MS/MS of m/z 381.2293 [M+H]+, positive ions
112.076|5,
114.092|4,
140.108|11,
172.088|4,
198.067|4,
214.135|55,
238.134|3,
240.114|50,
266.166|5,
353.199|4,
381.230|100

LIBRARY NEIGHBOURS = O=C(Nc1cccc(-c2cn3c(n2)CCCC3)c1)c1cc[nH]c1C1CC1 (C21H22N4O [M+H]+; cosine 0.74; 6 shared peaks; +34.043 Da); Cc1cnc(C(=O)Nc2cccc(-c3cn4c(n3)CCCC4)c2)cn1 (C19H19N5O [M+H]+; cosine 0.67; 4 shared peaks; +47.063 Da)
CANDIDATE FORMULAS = C22H28N4O2 (+2.1 ppm), C12H29FN10OS (-2.7 ppm), C18H36O6S (-3.3 ppm), C12H32N10S2 (-8.6 ppm); 44 CHNOPSFCl formulas within 10 ppm
FORMULA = C22H28N4O2
NAME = N-(4-{5H,6H,7H,8H-imidazo[1,5-a]pyridin-3-yl}phenyl)-1-(morpholin-4-yl)cyclobutane-1-carboxamide
SMILES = O=C(Nc1ccc(-c2ncc3n2CCCC3)cc1)C1(N2CCOCC2)CCC1
INSTRUMENT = Bruker timsTOF Pro 2
COLLISION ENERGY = stepped 20/40/60 eV
CCS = 204.9
